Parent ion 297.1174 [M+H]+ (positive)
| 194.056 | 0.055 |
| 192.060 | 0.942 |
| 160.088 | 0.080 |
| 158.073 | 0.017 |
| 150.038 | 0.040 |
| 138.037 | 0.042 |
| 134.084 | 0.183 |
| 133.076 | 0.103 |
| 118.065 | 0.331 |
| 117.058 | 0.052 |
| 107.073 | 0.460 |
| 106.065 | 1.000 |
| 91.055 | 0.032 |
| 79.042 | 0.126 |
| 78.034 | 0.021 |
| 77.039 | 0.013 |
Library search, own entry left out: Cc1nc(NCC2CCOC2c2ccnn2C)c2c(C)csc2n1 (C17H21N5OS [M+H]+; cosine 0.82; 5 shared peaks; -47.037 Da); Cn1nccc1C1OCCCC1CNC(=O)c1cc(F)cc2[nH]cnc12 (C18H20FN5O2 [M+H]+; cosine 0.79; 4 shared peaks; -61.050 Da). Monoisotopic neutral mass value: 296.1096. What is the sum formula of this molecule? C16H16N4S. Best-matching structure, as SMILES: Cc1ccc(-c2nnc(SC(C)c3cccnc3)[nH]2)cc1. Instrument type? Bruker timsTOF Pro 2. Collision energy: 40 eV. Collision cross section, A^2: 174.9.
